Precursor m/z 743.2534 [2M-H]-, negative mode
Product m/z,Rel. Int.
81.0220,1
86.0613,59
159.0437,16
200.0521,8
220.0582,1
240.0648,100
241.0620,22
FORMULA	C17H19F3N2O4
SMILES	CC(C)(C(=O)O)C(=O)NC1CC(=O)N(Cc2ccccc2C(F)(F)F)C1
NAME	2,2-dimethyl-2-[(5-oxo-1-{[2-(trifluoromethyl)phenyl]methyl}pyrrolidin-3-yl)carbamoyl]acetic acid
INSTRUMENT	Bruker timsTOF Pro 2
COLLISION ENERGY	60 eV
CCS	246.6
